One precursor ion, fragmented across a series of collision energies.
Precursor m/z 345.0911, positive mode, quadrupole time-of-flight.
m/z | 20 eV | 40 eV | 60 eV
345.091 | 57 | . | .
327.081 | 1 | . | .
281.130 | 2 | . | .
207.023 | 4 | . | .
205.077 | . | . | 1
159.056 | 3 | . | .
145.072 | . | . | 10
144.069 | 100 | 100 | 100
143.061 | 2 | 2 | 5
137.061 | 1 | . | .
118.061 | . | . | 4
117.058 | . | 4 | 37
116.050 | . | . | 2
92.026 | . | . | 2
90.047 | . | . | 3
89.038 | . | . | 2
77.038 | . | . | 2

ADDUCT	[M+H]+
FORMULA	C17H16N2O4S
SMILES	COc1ccc(OC)c(S(=O)(=O)Nc2cccc3cccnc23)c1
NAME	2,5-dimethoxy-N-(quinolin-8-yl)benzene-1-sulfonamide
